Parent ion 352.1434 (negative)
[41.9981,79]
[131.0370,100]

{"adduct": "[M+Cl]-", "neutral_mass": "317.1739", "formula": "C17H23N3O3", "fragments": "41.9981 CNO-", "smiles": "Cc1noc(-c2ccccc2)c1NC(=O)NC(C)(C)C(C)(C)O", "instrument": "Orbitrap ID-X", "collision_energy": "NCE 60"}
